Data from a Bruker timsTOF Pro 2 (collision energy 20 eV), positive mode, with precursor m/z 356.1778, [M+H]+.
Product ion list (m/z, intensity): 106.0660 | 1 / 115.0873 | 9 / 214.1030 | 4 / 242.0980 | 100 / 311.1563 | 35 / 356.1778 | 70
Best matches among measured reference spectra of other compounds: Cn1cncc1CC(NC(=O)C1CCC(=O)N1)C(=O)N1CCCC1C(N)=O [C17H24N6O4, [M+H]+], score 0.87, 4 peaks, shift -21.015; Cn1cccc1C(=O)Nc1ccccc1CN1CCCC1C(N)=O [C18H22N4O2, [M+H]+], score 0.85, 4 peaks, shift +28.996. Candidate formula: C20H22FN3O2. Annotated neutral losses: CH3NO (formamide (or NH3 + CO)) to 311.1563. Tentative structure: NC(=O)C1CCCN1Cc1ccccc1NC(=O)Cc1cccc(F)c1. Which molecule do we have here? 1-({2-[2-(3-fluorophenyl)acetamido]phenyl}methyl)pyrrolidine-2-carboxamide.
